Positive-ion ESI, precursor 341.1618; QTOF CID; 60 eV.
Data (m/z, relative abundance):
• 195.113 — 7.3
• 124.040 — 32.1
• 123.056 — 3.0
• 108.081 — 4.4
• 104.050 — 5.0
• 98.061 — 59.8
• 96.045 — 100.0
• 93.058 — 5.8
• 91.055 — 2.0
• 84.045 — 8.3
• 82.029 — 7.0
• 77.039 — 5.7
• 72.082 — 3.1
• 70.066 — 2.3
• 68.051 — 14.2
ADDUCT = [M+H]+
FORMULA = C18H20N4O3
SMILES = Cc1nc(C)c(C(=O)NC(c2nc(-c3ccccc3)no2)C(C)C)o1
NAME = 2,4-dimethyl-N-[2-methyl-1-(3-phenyl-1,2,4-oxadiazol-5-yl)propyl]-1,3-oxazole-5-carboxamide
